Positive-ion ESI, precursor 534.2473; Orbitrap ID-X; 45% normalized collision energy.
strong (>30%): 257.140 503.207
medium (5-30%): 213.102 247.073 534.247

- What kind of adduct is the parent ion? [M+H]+
- Molecular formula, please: C30H30F3N5O
- Exercise: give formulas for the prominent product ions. 503.207 C29H26F3N4O+; 257.140 C14H17N4O+; 213.102 C13H13N2O+
- Notes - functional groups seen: amide; secondary amine; aniline nitrogen; benzene ring; piperazine; pyrazole; trifluoromethyl
- What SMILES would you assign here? CNC(=O)CCc1cc(-c2ccc(-c3ccc(C(F)(F)F)cc3)cc2)nn1-c1ccc(N2CCNCC2)cc1
- Exam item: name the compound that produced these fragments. ILK-IN-2
